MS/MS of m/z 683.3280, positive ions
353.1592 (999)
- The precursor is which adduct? [2M+Na]+
- What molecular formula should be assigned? C17H22N4O3
- Which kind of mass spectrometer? Bruker timsTOF Pro 2
- Which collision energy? 20 eV
- CCS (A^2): 257.2
